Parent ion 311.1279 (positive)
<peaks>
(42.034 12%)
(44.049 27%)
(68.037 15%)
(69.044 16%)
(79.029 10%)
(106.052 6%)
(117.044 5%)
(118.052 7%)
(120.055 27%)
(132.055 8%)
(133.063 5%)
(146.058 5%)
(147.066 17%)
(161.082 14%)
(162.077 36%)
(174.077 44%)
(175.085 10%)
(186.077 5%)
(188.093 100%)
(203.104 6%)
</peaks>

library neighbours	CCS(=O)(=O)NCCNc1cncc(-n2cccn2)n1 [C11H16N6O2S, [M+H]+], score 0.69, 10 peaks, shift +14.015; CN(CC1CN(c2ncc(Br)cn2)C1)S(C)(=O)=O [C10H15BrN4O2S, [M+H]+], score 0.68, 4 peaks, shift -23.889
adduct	[M+H]+
neutral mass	310.1212
candidate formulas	C12H18N6O2S (-1.8 ppm), C14H21F3O2S (-2.6 ppm), C13H24Cl2N2O2 (-2.8 ppm), C20H14N4 (-3.9 ppm); 21 CHNOPSFCl formulas within 5 ppm
formula	C12H18N6O2S
smiles	CCCS(=O)(=O)NCCNc1ccc(-n2cccn2)nn1
name	N-(2-((6-(1H-pyrazol-1-yl)pyridazin-3-yl)amino)ethyl)propane-1-sulfonamide
instrument	Orbitrap ID-X
collision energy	NCE 60
